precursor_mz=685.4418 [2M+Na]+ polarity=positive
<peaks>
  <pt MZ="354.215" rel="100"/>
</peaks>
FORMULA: C19H29N3O2
INSTRUMENT: Bruker timsTOF Pro 2
COLLISION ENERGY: 20 eV
CCS: 268.3
